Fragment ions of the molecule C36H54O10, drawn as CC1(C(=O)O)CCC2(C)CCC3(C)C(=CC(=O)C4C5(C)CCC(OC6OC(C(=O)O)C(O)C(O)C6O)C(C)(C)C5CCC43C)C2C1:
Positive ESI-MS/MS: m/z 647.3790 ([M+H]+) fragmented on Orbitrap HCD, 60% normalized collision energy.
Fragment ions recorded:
81.0694   52 (C6H9+); 85.0279   32 (C4H5O2+); 93.0694   44 (C7H9+); 95.0851   100 (C7H11+); 105.0695   39 (C8H9+); 107.0851   83 (C8H11+); 109.1007   42 (C8H13+); 119.0850   58 (C9H11+)
121.1007   78 (C9H13+); 123.1163   29 (C9H15+); 133.1007   41 (C10H13+); 135.1163   43 (C10H15+); 147.1163   30 (C11H15+); 149.1319   38 (C11H17+); 159.1163   26 (C12H15+); 161.1321   27 (C12H17+)
173.1320   39 (C13H17+); 175.1478   40 (C13H19+); 189.1633   37 (C14H21+); 285.2206   26 (C20H29O+)
